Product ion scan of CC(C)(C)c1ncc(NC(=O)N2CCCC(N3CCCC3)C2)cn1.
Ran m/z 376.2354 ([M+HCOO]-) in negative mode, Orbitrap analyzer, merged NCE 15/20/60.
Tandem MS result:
intense [over 30%]: 176.0835, 330.2301
moderate [5 to 30%]: 44.9980, 161.0603
faint [up to 5%]: 41.9983, 160.0521
